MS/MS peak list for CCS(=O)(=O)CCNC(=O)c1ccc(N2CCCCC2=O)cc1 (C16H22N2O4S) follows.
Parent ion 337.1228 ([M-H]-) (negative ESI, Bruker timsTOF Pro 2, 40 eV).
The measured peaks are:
strong (>30%): 93.002 63.963
medium (5-30%): 78.986
weak (<5%): 107.017
CCS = 188.8
